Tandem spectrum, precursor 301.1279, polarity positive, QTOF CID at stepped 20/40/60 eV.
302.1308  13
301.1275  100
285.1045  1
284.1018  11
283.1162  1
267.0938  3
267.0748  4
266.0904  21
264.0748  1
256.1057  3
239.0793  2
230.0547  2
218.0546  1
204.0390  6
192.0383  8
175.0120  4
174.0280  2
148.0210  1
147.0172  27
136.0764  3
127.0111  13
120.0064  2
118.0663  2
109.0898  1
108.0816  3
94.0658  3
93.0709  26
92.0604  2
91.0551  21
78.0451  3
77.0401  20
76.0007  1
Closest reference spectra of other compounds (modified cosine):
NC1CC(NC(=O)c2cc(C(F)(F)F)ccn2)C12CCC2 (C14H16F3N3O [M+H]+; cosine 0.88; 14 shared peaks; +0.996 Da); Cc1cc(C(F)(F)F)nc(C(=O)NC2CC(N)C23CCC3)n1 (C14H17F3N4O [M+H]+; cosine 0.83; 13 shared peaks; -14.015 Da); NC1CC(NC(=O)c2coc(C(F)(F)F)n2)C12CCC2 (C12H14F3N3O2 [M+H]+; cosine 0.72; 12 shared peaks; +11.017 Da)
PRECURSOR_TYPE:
[M+H]+
What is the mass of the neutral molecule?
300.1198
What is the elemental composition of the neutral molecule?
C13H15F3N4O
Assigned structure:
NC1CC(NC(=O)c2cc(C(F)(F)F)ncn2)C12CCC2
Proper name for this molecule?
N-{3-aminospiro[3.3]heptan-1-yl}-6-(trifluoromethyl)pyrimidine-4-carboxamide
